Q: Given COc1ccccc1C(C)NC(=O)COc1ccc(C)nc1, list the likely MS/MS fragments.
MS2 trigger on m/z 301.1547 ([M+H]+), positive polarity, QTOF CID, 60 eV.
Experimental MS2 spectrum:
over 30%: 110.061 [C6H8NO+]. 5 to 30%: 77.039 [C6H5+] / 79.055 [C6H7+] / 82.066 [C5H8N+] / 91.055 [C7H7+] / 94.030 [C5H4NO+] / 103.055 [C8H7+] / 105.071 [C8H9+] / 135.081 [C9H11O+]. up to 5%: 67.042 [C4H5N+] / 80.050 [C5H6N+] / 92.050 [C6H6N+] / 120.058 [C8H8O+] / 122.061 [C7H8NO+].
Collision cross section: 170.4
